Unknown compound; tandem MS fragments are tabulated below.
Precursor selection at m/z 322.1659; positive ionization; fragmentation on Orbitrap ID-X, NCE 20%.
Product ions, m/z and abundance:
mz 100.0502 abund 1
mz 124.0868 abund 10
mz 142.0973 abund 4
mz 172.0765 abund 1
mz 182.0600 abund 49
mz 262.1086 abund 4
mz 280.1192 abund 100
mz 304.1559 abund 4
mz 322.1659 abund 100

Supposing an [M+H]+ ion, M works out to 322.1659 - 1.0073 = 321.1586 Da.
Even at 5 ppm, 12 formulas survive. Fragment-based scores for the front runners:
C10H23N7O3S +1.0 ppm, 99%
C18H19N5O -1.0 ppm, 100%
C10H21ClFN9 -1.9 ppm, 92%
C13H19F4N5 +3.0 ppm, 66%
Of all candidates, C18H19N5O explains the product ions best (-1.0 ppm, RDBE 12).
Explained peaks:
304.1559 C18H18N5+, loss of water (H2O)
280.1192 C15H14N5O+, loss of propene (C3H6)
262.1086 C15H12N5+, loss of C3H8O
182.0600 C12H8NO+, loss of C6H12N4
124.0868 C6H10N3+, loss of C12H10N2O
Portions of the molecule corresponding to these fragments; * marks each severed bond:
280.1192 *n1ncnc1CNC(=O)c1cncc(-c2ccccc2)c1
182.0600 *C(=O)c1cncc(-c2ccccc2)c1
124.0868 *Cc1ncnn1C(C)C
The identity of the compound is CC(C)n1ncnc1CNC(=O)c1cncc(-c2ccccc2)c1, formula C18H19N5O.
